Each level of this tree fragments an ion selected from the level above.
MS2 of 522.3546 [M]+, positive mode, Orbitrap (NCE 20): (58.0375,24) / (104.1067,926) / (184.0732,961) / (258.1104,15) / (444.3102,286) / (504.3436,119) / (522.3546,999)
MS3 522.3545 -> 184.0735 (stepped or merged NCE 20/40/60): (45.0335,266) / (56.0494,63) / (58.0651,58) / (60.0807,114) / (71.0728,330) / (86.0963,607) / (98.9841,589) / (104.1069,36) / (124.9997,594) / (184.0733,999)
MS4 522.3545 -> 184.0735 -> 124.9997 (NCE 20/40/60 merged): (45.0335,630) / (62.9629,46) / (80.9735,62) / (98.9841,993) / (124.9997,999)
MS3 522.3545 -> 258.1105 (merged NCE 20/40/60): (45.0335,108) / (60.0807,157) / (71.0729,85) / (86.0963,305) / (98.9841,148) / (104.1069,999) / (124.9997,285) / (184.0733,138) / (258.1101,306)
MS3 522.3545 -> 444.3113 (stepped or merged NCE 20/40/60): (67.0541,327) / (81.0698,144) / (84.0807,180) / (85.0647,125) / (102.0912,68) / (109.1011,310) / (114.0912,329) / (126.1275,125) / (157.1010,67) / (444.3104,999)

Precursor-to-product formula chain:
C26H53NO7P+ -(C21H38O3)-> C5H15NO4P+ -(C3H9N)-> C2H6O4P+
C26H53NO7P+ -(C18H32O)-> C8H21NO6P+
Neutral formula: C26H53NO7P+
To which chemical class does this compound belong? Lipids and lipid-like molecules / Glycerophospholipids
Can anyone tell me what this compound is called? 1-Oleoylglycerophosphocholine
Compound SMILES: P(=O)(O)(OCC[N+](C)(C)C)OCC(O)COC(=O)CCCCCCCC=CCCCCCCCC
